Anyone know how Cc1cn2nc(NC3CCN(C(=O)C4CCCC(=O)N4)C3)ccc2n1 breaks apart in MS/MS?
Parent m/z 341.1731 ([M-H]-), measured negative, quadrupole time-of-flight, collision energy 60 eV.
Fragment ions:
96.045 10 C5H6NO-
105.035 5 C7H5O-
105.047 4 C6H5N2-
119.062 13 C7H7N2-
120.057 5 C6H6N3-
131.048 100
132.044 7
147.066 41
147.078 8
171.067 4 C9H7N4-
172.061 4
172.069 3
172.076 4
CCS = 187.5
